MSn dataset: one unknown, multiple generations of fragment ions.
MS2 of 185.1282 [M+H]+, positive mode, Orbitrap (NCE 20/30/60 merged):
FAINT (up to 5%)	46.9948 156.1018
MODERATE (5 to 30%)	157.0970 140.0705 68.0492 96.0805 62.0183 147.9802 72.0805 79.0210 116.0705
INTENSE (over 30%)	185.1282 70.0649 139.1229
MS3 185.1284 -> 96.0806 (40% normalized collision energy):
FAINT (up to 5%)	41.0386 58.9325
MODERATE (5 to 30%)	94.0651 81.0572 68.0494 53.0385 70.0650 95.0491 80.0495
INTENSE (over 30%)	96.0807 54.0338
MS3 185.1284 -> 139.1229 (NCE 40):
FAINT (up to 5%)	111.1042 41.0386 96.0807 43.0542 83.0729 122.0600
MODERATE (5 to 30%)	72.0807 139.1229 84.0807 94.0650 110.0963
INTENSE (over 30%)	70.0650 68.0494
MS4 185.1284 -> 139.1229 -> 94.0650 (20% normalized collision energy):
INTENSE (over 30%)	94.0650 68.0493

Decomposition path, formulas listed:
C9H17N2O2+ -(C3H7NO2)-> C6H10N+
C9H17N2O2+ -(CH2O2)-> C8H15N2+ -(C2H7N)-> C6H8N+
{"formula": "C9H16N2O2", "smiles": "O=C(O)C1CCCN1C1CCNC1"}
